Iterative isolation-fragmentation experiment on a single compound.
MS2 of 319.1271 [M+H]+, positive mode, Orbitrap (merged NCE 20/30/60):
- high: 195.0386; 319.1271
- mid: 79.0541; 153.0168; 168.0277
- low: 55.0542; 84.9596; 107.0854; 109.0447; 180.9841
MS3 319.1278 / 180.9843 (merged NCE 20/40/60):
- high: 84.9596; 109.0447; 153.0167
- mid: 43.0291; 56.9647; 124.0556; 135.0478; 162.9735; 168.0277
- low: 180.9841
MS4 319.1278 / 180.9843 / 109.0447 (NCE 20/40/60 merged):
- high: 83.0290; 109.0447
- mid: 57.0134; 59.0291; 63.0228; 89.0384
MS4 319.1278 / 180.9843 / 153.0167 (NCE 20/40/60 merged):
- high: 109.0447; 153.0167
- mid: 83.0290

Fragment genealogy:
C17H20FN2OS+, minus C7H19FO gives C10HN2S+
Question: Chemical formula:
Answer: C17H19FN2OS
Question: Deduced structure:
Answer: O=C(CCC1CCCC1)Nc1nc(-c2ccc(F)cc2)cs1
Question: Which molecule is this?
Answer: 3-cyclopentyl-N-[4-(4-fluorophenyl)-1,3-thiazol-2-yl]propanamide
